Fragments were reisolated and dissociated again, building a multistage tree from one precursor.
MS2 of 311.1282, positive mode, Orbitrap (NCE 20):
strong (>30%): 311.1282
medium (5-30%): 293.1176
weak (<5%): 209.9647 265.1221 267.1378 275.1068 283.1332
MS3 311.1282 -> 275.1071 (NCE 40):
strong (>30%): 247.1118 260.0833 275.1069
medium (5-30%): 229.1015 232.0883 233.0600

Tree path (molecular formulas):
C19H19O4+ -(H4O2)-> C19H15O2+
In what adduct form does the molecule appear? [M+H-H2O]+
Predicted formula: C19H20O5
Compound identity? Panglimycin C
What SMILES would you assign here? C1C2=C(C(=O)CC1C)C1C(=O)c3cccc(O)c3C(O)C1(O)CC2
